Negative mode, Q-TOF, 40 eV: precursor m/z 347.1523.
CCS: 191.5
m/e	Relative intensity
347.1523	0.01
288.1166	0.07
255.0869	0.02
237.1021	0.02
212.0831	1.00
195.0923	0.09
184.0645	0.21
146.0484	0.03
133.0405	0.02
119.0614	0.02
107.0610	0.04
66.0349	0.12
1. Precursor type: [M-H]-
2. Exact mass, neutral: 348.1586
3. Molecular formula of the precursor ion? C20H19N4O2-
4. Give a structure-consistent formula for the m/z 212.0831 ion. C12H10N3O-
5. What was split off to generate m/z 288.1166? C2H5NO
6. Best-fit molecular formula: C20H20N4O2
7. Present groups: amide, aniline nitrogen, benzene ring
8. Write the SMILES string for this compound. NC(=O)CN(Cc1ccccc1)c1cccc(NC(=O)c2ccc[nH]2)c1
